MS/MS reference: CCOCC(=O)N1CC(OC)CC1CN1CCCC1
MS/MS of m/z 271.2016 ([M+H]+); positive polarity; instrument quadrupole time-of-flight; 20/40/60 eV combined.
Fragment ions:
strong (>30%): 200.129 271.202
medium (5-30%): 82.065 94.065
weak (<5%): 80.050 84.081 86.060 97.065 110.097 114.091 126.092 128.107 136.112 140.071 159.089 225.160
